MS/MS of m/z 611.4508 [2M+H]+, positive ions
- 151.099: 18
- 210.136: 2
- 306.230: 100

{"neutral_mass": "305.2216", "formula": "C16H27N5O", "groups": "amide; tertiary amine", "smiles": "Cc1nnc2n1CC(C(=O)N(C)C1CCCCCC1)N(C)C2", "name": "N-cycloheptyl-N,3,7-trimethyl-5H,6H,7H,8H-[1,2,4]triazolo[4,3-a]pyrazine-6-carboxamide", "instrument": "Bruker timsTOF Pro 2", "collision_energy": "stepped 20/40/60 eV", "ccs": "270.2"}
